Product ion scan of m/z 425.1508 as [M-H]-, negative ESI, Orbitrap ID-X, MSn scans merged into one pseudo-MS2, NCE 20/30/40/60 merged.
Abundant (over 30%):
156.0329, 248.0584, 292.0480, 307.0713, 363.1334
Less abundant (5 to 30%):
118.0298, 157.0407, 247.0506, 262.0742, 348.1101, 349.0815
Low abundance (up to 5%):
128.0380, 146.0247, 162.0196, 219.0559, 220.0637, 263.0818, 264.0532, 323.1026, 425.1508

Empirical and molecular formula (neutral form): C23H23FN2O5. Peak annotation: 363.1334 C21H19N2O4-; 307.0713 C17H11N2O4-; 157.0407 C9H5N2O-. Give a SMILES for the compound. COc1ccc2c(c1)c(C(=O)Nc1cc(C(=O)OC(C)(C)C)ccc1F)cn2C(C)=O. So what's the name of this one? CBP/p300-IN-1.
